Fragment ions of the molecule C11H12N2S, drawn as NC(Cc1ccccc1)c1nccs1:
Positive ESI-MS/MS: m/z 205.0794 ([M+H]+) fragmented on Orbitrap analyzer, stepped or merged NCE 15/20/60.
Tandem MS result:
# abundant (over 30%)
188.0532	58.9951
# less abundant (5 to 30%)
186.0380	173.0301	120.0810	103.0545	86.0060
# low abundance (up to 5%)
205.0802	154.0657	130.0655	128.0624
